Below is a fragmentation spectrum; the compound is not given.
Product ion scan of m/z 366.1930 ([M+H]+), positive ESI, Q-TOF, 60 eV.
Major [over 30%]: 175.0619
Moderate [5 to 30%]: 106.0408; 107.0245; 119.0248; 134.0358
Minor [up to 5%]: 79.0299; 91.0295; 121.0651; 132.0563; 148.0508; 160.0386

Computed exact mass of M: 365.1852. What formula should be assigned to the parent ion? C20H24N5O2+. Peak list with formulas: 175.0619 C8H7N4O+. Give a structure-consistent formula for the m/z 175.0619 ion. C8H7N4O+. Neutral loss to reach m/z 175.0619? C12H17NO. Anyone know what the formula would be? C20H23N5O2. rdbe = 12. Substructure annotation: methoxy, urea, benzene ring, pyridine, pyrrolidine. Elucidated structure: COc1cccc(CC2CCCN2C(=O)Nc2ccc3nc(C)nn3c2)c1.
